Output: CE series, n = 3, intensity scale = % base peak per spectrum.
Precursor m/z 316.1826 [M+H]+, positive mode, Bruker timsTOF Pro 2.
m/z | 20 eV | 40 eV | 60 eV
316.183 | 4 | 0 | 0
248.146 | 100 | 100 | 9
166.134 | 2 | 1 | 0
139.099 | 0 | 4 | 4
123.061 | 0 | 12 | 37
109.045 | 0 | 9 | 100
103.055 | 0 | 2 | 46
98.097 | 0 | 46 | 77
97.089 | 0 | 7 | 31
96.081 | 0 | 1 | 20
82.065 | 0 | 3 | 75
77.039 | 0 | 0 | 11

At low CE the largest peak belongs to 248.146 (C15H19FNO+); by high CE, 109.045 (C7H6F+) is largest.
1. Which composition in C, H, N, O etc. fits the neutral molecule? C18H22FN3O
2. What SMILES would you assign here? O=C(CCc1ccccc1F)N1CCCCC1Cn1cccn1
